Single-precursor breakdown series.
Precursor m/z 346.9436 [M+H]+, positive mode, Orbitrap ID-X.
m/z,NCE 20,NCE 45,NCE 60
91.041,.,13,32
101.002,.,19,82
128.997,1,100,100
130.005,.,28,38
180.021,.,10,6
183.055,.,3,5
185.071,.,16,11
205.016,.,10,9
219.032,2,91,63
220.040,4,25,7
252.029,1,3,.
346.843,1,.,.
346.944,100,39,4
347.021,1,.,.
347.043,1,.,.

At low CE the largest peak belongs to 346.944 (C11H9ClIN2O+); by high CE, 128.997 (C5H4ClNO+) is largest.
{"fragments": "220.040 C11H9ClN2O+; 219.032 C11H8ClN2O+; 185.071 C11H9N2O+; 130.005 C5H5ClNO+; 128.997 C5H4ClNO+; 91.041 C6H5N+", "formula": "C11H8ClIN2O", "name": "3-((2-chloropyridin-4-yl)oxy)-6-iodo-2-methylpyridine", "smiles": "Cc1nc(I)ccc1Oc1ccnc(Cl)c1"}
